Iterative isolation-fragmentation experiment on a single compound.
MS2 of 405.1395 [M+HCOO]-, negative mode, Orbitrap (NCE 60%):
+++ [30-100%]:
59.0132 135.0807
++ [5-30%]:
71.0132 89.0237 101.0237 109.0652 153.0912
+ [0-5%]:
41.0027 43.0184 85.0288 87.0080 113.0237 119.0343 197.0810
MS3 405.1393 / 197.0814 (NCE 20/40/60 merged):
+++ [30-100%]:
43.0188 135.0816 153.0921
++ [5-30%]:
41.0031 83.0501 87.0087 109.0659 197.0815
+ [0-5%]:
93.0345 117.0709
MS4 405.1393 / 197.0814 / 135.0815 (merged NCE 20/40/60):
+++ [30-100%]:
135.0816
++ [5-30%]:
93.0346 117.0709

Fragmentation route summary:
C17H25O11-, minus C7H12O7 gives C10H13O4-, minus CH2O3 gives C9H11O-
Question: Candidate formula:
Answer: C16H24O9
Question: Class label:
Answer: Terpene glycosides
Question: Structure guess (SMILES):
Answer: CC1CCC2C(C(=O)O)=COC(OC3OC(CO)C(O)C(O)C3O)C12
Question: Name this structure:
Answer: 8-Epideoxyloganic acid
Question: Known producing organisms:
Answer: Argylia radiata, Nepeta cataria, Pedicularis verticillata, Pedicularis kansuensis, among others
